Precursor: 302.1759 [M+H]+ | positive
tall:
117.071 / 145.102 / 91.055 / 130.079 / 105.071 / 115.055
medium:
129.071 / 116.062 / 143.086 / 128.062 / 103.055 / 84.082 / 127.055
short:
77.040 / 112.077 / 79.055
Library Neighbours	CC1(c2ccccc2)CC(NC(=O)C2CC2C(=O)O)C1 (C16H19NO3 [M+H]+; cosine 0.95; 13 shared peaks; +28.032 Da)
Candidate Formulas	C18H23NO3 (+2.8 ppm), C12H24N5O2P (+6.2 ppm), C15H27NO3S (-8.4 ppm); 17 CHNOPSFCl formulas within 10 ppm
Formula	C18H23NO3
Fragments	145.102 C11H13+; 130.079 C10H10+; 117.071 C9H9+; 105.071 C8H9+; 91.055 C7H7+
Diagnostic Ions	91.055 = benzyl/tropylium, 84.082 = tetrahydropyridinium (piperidine type)
Smiles	c1cccc2c1CCCC2(C)C(=O)N1CCC(C(=O)O)CC1
Instrument	Bruker timsTOF Pro 2
Collision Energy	60 eV
Ccs	169.1
